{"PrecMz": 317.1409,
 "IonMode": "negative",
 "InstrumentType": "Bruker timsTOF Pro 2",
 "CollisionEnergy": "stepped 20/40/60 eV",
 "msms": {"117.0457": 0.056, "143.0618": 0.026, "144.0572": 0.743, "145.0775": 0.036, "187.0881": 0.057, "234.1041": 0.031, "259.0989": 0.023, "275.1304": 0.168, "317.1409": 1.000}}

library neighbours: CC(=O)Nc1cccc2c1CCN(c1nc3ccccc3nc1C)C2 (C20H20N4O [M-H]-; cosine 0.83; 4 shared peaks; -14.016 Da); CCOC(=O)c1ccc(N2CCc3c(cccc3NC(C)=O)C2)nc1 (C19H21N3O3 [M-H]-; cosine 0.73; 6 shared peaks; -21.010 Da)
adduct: [M-H]-
formula: C19H18N4O
fragments: 275.1304 C17H15N4-; 187.0881 C11H11N2O-; 144.0572 C8H6N3-
neutral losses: C2H2O (ketene) to 275.1304
name: N-[2-(quinoxalin-2-yl)-1,2,3,4-tetrahydroisoquinolin-5-yl]acetamide
smiles: CC(=O)Nc1cccc2c1CCN(c1cnc3ccccc3n1)C2
